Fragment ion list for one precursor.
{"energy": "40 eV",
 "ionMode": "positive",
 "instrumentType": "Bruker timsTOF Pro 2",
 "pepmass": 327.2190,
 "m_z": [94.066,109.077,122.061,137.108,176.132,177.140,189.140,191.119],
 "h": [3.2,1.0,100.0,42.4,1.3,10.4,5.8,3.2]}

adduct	[M+H]+
neutral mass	326.2107
precursor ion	C19H27N4O+
fragments	191.119 C11H15N2O+, 189.140 C12H17N2+, 177.140 C11H17N2+, 137.108 C8H13N2+, 122.061 C7H8NO+, 94.066 C6H8N+
formula	C19H26N4O
rdbe	9
groups	methoxy, tertiary amine, pyridine, pyrrolidine, imidazole
smiles	C1CCCc2nc(C3CCCN3Cc3ccc(OC)nc3)n(C)c21
